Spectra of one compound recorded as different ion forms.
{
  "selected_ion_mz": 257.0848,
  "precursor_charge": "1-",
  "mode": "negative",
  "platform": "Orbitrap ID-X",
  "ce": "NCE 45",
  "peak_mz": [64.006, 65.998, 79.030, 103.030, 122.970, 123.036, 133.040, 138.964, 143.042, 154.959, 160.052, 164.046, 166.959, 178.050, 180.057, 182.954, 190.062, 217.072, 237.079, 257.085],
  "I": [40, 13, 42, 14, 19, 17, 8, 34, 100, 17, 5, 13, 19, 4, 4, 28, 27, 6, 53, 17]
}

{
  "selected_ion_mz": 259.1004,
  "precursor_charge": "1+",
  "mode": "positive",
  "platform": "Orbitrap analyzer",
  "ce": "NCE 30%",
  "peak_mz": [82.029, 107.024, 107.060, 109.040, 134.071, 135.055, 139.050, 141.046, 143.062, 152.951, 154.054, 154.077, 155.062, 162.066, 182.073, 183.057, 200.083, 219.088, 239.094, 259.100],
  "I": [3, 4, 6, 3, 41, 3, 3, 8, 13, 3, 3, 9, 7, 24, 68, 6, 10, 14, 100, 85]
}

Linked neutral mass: 258.0921 from 257.0848 as [M-H]-, 258.0931 from 259.1004 as [M+H]+
Question: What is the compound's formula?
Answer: C10H12F2N4O2
Question: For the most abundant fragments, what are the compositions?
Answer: from the [M-H]- precursor, 237.079 C10H10FN4O2-, 217.072 C10H9N4O2-, 190.062 C9H8N3O2-, 164.046 C7H6N3O2-, 103.030 C6H3N2-
Question: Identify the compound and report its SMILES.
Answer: N#Cc1c(NCC(C)(F)F)n(C)c(=O)n(C)c1=O
